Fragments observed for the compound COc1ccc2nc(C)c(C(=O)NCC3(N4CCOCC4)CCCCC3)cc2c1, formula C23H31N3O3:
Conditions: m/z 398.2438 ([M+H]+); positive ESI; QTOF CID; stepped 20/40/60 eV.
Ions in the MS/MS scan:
Dominant | 172.0765 / 200.0712 / 311.1760 / 398.2449
Intermediate | 88.0760 / 95.0862 / 116.0503 / 159.0682 / 174.0909 / 202.0856 / 217.0976
Minor | 67.0547 / 115.0550 / 131.0736 / 132.0450 / 144.0452 / 145.0652 / 157.0529
CCS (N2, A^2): 202.1
